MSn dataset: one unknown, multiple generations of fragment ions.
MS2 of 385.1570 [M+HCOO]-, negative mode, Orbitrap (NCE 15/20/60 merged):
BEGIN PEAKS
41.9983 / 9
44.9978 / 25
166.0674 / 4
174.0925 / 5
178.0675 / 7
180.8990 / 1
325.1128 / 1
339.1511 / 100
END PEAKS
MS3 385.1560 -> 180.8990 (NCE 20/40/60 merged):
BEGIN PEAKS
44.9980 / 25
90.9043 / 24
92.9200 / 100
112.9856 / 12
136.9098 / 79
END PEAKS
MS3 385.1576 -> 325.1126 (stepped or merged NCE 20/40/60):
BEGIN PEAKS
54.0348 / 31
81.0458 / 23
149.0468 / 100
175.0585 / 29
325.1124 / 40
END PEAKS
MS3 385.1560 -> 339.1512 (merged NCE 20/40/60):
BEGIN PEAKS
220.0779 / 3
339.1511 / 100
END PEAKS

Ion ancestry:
C21H22FN2O4- -(CH2O2)-> C20H20FN2O2-
Which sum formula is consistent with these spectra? C20H21FN2O2
Elucidated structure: C(Nc1ccc(F)cc1)C(=O)C1CC(=O)N(Cc2ccc(C)cc2)C1
